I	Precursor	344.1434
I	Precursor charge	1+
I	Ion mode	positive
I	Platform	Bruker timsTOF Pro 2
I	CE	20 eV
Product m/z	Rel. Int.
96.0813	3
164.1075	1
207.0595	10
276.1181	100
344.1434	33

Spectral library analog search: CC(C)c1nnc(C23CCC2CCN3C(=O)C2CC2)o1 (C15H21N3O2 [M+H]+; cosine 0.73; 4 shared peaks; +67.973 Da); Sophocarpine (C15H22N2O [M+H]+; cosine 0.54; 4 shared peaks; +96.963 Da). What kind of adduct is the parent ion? [M+H]+. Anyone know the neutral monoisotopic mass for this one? 343.1354. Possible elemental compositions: C18H21N3O2S (+2.0 ppm), C9H22ClN7O5 (-2.8 ppm), C14H27ClFNO3S (-6.7 ppm), C9H20F2N7O3P (+8.1 ppm), C13H19F2N7S (-8.6 ppm); 60 CHNOPSFCl formulas within 10 ppm. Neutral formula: C18H21N3O2S. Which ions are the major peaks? 276.1181 C14H18N3OS+, 207.0595 C10H11N2OS+, 96.0813 C6H10N+. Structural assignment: Cc1sc2nc(C(C)N3CC4C5C=CC(O5)C4C3)[nH]c(=O)c2c1C. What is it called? 5,6-dimethyl-2-(1-{10-oxa-4-azatricyclo[5.2.1.0,2,6]dec-8-en-4-yl}ethyl)-3H,4H-thieno[2,3-d]pyrimidin-4-one.
